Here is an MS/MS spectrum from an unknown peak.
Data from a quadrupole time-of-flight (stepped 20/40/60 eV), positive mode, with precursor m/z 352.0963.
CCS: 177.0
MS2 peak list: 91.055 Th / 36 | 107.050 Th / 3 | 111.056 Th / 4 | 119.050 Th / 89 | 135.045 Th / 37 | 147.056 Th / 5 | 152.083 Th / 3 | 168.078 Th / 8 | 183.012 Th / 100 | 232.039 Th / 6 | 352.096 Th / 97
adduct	[M+H]+
neutral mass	351.0889
precursor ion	C15H18N3O5S+
fragments	183.012 C8H7O3S+; 168.078 C7H10N3O2+; 119.050 C8H7O+; 111.056 C5H7N2O+; 91.055 C7H7+
diagnostic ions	91.055 = benzyl/tropylium
formula	C15H17N3O5S
rdbe	9
groups	sulfonamide; benzene ring; morpholine
smiles	Cc1nnc(C2CN(S(=O)(=O)c3ccc4c(c3)CCO4)CCO2)o1
